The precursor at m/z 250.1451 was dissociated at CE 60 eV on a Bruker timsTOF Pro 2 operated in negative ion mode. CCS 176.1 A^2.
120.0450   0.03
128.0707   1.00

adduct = [M-H]-
neutral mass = 251.1521
candidate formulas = C14H21NO3 (+0.9 ppm), C11H22FNO4 (-3.6 ppm), C9H22ClN5O (+4.3 ppm), C8H22N5O2P (+5.0 ppm), C12H18FN5 (-8.9 ppm); 8 CHNOPSFCl formulas within 10 ppm
formula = C14H21NO3
fragments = 128.0707 C6H10NO2-
groups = carboxylic acid, amide, pyrrolidine
smiles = CC1(C(=O)O)CCN(C(=O)CC2=CCCCC2)C1
